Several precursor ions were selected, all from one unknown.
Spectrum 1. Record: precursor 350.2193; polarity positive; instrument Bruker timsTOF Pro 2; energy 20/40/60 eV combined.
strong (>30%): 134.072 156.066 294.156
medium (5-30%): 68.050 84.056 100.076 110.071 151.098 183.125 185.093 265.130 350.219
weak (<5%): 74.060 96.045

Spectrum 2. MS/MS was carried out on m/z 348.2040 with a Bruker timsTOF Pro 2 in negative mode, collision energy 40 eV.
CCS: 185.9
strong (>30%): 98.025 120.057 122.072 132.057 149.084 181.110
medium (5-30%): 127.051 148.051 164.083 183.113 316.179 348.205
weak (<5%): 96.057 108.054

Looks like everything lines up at 349.2120 from 350.2193 as [M+H]+, 349.2113 from 348.2040 as [M-H]- neutral.
- What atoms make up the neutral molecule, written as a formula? C17H27N5O3
- Main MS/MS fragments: from the [M-H]- precursor, 181.110 C8H13N4O-, 149.084 C7H9N4-, 122.072 C6H8N3-, 120.057 C6H6N3-, 98.025 C4H4NO2-
- Which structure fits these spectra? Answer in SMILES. COC1CC(c2nc(C)n[nH]2)N(C(=O)C2CC(=O)N(C(C)(C)C)C2)C1
- Title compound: 1-tert-butyl-4-[(2S,4R)-4-methoxy-2-(3-methyl-1H-1,2,4-triazol-5-yl)pyrrolidine-1-carbonyl]pyrrolidin-2-one
